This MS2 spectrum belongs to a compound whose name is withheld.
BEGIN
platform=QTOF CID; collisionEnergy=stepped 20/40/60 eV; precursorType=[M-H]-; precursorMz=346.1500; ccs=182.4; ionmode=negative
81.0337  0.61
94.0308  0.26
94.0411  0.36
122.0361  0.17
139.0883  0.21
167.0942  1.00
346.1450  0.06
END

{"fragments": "167.0942 C7H11N4O-, 122.0361 C5H4N3O-, 94.0411 C4H4N3-", "formula": "C14H20F3N5O2", "smiles": "CN(C)C(=O)Cn1ccc(NC(=O)NC(C)(C2CC2)C(F)(F)F)n1"}
